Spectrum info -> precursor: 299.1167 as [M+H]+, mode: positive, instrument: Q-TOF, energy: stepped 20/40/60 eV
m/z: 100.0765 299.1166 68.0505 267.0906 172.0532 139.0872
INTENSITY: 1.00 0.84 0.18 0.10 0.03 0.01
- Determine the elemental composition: C14H19ClN2O3
- Identify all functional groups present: amide; methoxy; secondary amine; benzene ring; pyrrolidine; aryl chloride
- Enter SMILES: c1(OCCNC(=O)C2CC(OC)CN2)ccc(Cl)cc1
